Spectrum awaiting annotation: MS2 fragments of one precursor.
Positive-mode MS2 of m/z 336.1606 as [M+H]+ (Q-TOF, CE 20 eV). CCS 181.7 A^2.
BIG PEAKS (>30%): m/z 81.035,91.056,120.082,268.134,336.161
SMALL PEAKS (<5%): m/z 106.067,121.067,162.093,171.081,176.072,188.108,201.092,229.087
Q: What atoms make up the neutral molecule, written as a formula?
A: C21H21NO3
Q: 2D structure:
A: COc1cccc(CC(=O)N(Cc2ccccc2)Cc2ccco2)c1
